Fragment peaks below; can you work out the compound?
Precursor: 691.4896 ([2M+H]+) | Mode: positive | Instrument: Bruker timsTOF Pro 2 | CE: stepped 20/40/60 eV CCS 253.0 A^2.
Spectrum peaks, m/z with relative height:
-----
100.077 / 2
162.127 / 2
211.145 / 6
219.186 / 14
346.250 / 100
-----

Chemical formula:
C20H31N3O2
Predicted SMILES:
c1cccc(CCCN2CCCN(C(=O)C3CC(OC)CN3)CC2)c1
